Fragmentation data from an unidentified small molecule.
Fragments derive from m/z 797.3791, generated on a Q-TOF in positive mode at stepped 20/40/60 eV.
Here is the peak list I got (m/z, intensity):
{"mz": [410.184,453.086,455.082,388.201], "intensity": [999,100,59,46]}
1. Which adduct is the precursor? [2M+Na]+
2. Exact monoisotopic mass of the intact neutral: 387.1947
3. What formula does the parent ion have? C48H50N6NaO4+
4. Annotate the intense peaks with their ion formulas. 410.184 C24H25N3NaO2+
5. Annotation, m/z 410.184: C24H25N3NaO2+
6. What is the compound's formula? C24H25N3O2
7. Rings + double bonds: 14
8. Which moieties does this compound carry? amide, benzene ring, pyrazole
9. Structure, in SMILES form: C1(c2ccccc2)CC1NC(=O)C1CCOC1c1cnn(Cc2ccccc2)c1
